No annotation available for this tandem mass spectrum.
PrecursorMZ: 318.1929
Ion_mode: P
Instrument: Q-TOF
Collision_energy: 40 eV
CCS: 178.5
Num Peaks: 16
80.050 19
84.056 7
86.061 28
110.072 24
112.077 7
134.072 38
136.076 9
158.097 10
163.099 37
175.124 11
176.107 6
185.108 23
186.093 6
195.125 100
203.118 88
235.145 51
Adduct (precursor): [M+H]+
Monoisotopic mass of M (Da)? 317.1852
Identify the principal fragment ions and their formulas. 235.145 C13H19N2O2+; 203.118 C12H15N2O+; 195.125 C9H15N4O+; 185.108 C12H13N2+; 163.099 C8H11N4+; 134.072 C7H8N3+; 110.072 C5H8N3+; 86.061 C4H8NO+
Neutral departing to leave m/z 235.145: C3H5N3
Molecular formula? C16H23N5O2
Compute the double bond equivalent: 8
Can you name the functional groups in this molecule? methoxy; tertiary amine; pyrrolidine
Which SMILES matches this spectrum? C1CCCc2onc(CN3CC(OC)CC3c3nc(C)n[nH]3)c21
